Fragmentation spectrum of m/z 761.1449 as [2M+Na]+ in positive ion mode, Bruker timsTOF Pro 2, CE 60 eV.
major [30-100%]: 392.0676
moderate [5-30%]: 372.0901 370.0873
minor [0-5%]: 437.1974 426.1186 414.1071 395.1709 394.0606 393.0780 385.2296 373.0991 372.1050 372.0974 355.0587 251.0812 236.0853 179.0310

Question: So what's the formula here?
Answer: C18H15N3O4S
Question: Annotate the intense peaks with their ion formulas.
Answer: 392.0676 C18H15N3NaO4S+
